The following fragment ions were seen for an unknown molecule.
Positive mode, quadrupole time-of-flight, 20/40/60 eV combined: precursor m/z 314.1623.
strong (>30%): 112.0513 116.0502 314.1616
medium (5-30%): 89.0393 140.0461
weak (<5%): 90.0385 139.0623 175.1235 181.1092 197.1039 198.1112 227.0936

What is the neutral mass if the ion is [M+H]+? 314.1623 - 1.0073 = 313.1550 Da.
Accurate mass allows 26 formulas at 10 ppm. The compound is C16H19N5O2 (+3.7 ppm, 10 rings plus double bonds).
Fragment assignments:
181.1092 C8H13N4O+, loss of C8H7NO
140.0461 C5H6N3O2+, loss of C11H14N2
116.0502 C8H6N+, loss of C8H14N4O2
112.0513 C4H6N3O+, loss of C12H14N2O
89.0393 C7H5+, loss of C9H15N5O2
Cleaved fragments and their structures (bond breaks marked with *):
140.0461 *C(=O)Cn1ncn(C)c1=O
116.0502 *Cc1ccc(C#N)cc1
112.0513 *Cn1ncn(C)c1=O
89.0393 *Cc1ccc(*)cc1
Correct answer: CCCN(Cc1ccc(C#N)cc1)C(=O)Cn1ncn(C)c1=O with formula C16H19N5O2
